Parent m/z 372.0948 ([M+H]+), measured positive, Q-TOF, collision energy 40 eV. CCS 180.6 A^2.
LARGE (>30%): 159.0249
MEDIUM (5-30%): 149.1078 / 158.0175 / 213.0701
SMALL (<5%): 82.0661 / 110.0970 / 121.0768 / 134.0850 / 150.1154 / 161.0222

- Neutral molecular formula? C16H19ClFN3O2S
- Anyone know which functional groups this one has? aniline nitrogen; sulfonamide; benzene ring; imidazole; aryl fluoride; aryl chloride
- Write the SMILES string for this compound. CCc1nc(S(=O)(=O)N(C)c2ccc(F)cc2Cl)cn1CC1CC1
